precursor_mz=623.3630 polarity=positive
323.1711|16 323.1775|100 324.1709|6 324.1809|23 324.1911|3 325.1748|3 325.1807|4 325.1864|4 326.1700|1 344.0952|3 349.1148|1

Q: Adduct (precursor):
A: [2M+Na]+
Q: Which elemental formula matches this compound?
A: C15H28N2O2S
Q: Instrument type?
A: Bruker timsTOF Pro 2
Q: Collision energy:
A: 20 eV
Q: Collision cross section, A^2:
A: 247.1
